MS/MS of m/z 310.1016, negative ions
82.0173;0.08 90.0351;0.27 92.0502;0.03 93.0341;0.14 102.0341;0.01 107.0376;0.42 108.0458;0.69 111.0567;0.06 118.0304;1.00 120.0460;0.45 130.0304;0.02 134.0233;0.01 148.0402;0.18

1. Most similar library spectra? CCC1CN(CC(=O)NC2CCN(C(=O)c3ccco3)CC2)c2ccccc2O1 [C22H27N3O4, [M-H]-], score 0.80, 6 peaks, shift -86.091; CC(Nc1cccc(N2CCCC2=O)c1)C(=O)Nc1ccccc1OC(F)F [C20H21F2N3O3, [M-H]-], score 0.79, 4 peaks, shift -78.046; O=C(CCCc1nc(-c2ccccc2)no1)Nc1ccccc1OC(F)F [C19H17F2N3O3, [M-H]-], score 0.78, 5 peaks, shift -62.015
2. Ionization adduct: [M-H]-
3. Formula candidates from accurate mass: C9H18F5N3OS (-0.6 ppm), C6H17ClF3N7O2 (+1.4 ppm), C14H15F2N3O3 (+2.3 ppm), C19H18ClNO (+3.8 ppm), C18H18NO2P (+4.4 ppm); 39 CHNOPSFCl formulas within 10 ppm
4. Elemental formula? C14H15F2N3O3
5. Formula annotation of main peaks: 120.0460 C7H6NO-, 118.0304 C7H4NO-, 108.0458 C6H6NO-
6. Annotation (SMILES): c1(NC(=O)COc2cnn(CC)c2)ccccc1OC(F)F
7. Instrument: Bruker timsTOF Pro 2
8. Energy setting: 60 eV
9. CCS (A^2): 167.0
